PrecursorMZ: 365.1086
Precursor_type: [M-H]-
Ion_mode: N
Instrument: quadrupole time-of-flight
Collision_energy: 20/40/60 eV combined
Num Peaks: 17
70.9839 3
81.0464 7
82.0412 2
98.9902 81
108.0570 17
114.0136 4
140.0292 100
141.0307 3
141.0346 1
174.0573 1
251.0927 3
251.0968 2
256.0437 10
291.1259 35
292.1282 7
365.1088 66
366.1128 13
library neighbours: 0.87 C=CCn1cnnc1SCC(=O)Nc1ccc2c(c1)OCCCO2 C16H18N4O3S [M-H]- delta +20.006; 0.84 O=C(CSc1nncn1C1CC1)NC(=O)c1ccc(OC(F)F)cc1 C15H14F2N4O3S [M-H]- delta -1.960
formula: C19H18N4O2S
fragments: 256.0437 C14H10NO2S-, 140.0292 C5H6N3S-, 108.0570 C5H6N3-
name: 2-[(4-cyclopropyl-4H-1,2,4-triazol-3-yl)sulfanyl]-N-(4-phenoxyphenyl)acetamide
smiles: O=C(CSc1nncn1C1CC1)Nc1ccc(Oc2ccccc2)cc1
